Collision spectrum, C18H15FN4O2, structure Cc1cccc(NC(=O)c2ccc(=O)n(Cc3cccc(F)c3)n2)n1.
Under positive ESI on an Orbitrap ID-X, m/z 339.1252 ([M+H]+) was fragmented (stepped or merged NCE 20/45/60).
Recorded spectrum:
Strong (30-100%): m/z 109.044 [C7H6F+]; 339.124 [C18H16FN4O2+]
Medium (5-30%): m/z 92.049 [C6H6N+]; 110.060; 249.067
Weak (0-5%): m/z 65.038; 135.055 [C7H7N2O+]; 200.087
